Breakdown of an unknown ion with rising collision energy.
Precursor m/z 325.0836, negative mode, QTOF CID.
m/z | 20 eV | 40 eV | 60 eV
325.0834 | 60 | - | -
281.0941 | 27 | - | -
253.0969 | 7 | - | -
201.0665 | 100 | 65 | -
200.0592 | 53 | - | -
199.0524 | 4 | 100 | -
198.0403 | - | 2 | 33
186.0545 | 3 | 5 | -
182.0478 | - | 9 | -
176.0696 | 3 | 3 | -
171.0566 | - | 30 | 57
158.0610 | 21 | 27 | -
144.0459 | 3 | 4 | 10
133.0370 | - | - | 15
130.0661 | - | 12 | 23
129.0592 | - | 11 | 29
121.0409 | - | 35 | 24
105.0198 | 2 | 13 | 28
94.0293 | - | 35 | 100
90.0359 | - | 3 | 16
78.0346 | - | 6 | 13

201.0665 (C11H9N2O2-) rules the low-energy spectrum, and 94.0293 (C5H4NO-) rules the high-energy one.
What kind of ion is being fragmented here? [M-H]-. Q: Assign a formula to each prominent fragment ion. 281.0941 C16H13N2O3-, 201.0665 C11H9N2O2-, 200.0592 C11H8N2O2-, 199.0524 C11H7N2O2-, 171.0566 C10H7N2O-, 158.0610 C10H8NO-, 130.0661 C9H8N-, 129.0592 C9H7N-. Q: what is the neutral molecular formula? C17H14N2O5. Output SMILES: O=C(O)c1cccc(C(=O)N(Cc2ccco2)Cc2ccco2)n1.
